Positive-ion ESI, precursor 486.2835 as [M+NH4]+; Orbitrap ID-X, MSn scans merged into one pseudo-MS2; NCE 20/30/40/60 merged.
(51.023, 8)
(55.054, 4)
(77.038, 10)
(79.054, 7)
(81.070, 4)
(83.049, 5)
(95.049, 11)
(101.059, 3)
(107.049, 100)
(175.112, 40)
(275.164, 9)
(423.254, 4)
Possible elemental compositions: C24H38ClFN4S (+1.5 ppm), C28H36O6 (-3.2 ppm), C20H36F3N4O3P (+4.2 ppm); 70 CHNOPSFCl formulas within 5 ppm. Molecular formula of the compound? C28H36O6. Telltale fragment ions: 77.038 = phenyl. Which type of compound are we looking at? Diphenylmethanes. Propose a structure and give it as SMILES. C1CCC(c2ccc(OC(C)(CC)C(=O)O)cc2)(c2ccc(OC(C)(CC)C(=O)O)cc2)CC1. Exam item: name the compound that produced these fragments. clinofibrate.
